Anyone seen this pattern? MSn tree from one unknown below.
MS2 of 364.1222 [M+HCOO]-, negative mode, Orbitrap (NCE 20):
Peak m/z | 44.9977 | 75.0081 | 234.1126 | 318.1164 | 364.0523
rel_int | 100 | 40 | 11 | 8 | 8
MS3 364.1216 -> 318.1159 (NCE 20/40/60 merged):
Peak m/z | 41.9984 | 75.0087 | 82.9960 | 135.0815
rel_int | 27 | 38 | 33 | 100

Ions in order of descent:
C18H22NO5S- -(CH2O2)-> C17H20NO3S-
FORMULA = C17H21NO3S
SMILES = CC(C)c1ccc(OCC(=O)NCC(O)c2cccs2)cc1
